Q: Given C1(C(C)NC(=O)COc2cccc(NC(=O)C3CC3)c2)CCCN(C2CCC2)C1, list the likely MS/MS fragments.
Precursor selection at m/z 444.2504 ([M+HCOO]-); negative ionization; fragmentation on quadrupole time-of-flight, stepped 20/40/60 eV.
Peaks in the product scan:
108.045 3
134.024 10
175.064 5
176.072 34
190.087 3
340.239 9
398.245 100
Ion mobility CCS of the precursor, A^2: 202.4
